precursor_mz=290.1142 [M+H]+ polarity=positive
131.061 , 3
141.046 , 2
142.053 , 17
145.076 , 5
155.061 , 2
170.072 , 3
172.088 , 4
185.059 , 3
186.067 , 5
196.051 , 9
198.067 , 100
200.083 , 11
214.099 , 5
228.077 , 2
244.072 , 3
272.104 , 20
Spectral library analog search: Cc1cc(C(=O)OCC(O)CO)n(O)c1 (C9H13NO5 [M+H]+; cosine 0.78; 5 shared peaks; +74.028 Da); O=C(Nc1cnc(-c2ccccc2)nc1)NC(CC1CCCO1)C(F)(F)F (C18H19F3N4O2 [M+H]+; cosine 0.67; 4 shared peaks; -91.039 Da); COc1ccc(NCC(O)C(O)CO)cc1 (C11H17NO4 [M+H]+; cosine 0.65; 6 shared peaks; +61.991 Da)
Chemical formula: C14H15N3O4
Annotated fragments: 272.104 C14H14N3O3+; 200.083 C11H10N3O+; 198.067 C11H8N3O+; 196.051 C11H6N3O+; 142.053 C9H6N2+
Loss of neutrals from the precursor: H2O (water) to 272.104
Rings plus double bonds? 9
Top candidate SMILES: CCOCC(=O)Nc1cccc(-n2ccc(C(=O)O)n2)c1
Which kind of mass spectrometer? Bruker timsTOF Pro 2
Collision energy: 40 eV
CCS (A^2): 173.3
